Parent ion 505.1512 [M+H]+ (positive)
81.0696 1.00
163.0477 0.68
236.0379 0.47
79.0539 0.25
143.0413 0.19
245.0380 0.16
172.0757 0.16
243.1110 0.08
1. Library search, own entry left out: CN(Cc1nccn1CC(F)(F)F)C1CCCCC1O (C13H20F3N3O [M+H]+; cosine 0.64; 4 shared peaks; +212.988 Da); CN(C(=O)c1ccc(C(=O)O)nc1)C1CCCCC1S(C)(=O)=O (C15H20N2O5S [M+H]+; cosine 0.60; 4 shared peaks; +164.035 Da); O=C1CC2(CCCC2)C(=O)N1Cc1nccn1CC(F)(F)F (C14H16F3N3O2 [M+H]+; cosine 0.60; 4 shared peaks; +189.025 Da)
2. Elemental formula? C24H23F3N4O3S
3. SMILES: c1c(-c2ccc(S(=O)(=O)C3CCC(Nc4ccc(C(F)(F)F)cn4)CC3)cc2)ccnc1C(N)=O
4. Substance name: CCR6 inhibitor 1
5. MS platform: Orbitrap ID-X
6. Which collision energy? 60% (normalized)
